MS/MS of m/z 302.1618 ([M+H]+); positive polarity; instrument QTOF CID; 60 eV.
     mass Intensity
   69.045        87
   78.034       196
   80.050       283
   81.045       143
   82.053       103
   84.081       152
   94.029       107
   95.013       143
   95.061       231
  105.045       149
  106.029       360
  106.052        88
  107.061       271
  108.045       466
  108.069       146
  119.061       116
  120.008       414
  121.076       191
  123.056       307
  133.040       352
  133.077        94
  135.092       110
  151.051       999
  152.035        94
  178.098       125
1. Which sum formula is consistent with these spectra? C15H19N5O2
2. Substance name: 5-[2-(1H-imidazol-2-yl)piperidine-1-carbonyl]-1-methyl-1H-pyrrole-3-carboxamide
3. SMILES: Cn1cc(C(N)=O)cc1C(=O)N1CCCCC1c1ncc[nH]1
